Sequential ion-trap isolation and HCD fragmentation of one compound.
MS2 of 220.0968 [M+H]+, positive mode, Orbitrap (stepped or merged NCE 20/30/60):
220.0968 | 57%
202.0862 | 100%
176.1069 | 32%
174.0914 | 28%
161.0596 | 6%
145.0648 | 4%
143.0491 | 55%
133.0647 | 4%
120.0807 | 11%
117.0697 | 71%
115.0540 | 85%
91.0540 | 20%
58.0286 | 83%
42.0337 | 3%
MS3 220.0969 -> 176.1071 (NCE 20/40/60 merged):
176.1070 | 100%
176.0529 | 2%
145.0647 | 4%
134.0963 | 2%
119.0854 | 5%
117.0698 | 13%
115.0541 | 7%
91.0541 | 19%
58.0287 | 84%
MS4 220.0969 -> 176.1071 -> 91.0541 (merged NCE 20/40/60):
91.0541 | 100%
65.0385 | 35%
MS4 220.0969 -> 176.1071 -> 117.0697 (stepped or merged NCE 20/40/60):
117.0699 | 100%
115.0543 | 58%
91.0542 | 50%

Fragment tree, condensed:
C12H14NO3+ -(CO2)-> C11H14NO+ -(C4H7NO)-> C7H7+
C12H14NO3+ -(CO2)-> C11H14NO+ -(C2H5NO)-> C9H9+
- MolecularFormula: C12H13NO3
- Propose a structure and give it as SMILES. CN1C(=O)CC(C(=O)O)C1c1ccccc1
